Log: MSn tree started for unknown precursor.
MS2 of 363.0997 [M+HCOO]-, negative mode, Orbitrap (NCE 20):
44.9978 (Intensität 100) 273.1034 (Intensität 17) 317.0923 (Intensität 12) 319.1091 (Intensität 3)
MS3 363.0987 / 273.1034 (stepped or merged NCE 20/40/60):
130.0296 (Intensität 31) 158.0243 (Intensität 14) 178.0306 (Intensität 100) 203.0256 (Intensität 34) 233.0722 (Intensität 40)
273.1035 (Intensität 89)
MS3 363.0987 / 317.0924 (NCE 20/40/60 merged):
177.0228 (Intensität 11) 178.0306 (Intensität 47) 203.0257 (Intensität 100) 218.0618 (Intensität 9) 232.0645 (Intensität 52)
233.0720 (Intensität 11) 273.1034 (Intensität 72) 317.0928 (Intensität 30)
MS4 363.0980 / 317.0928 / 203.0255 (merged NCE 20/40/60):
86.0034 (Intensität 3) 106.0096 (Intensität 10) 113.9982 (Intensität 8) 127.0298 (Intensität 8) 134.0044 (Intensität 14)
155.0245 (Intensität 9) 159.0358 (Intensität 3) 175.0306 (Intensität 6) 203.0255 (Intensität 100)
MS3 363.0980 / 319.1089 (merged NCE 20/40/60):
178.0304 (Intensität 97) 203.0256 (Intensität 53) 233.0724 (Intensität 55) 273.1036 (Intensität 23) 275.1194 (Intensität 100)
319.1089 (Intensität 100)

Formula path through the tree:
C17H16FN2O6-, minus C2H2O4 gives C15H14FN2O2-
C17H16FN2O6-, minus CH2O2 gives C16H14FN2O4-, minus C3H11FO3 gives C13H3N2O-
C17H16FN2O6-, minus CO2 gives C16H16FN2O4-
Question: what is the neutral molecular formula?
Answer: C16H15FN2O4
Question: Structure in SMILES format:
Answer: CC1COc2c(C3(N)CC3)c(F)cc3c(=O)c(C(=O)O)cn1c23
Question: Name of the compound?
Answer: Pazufloxacin
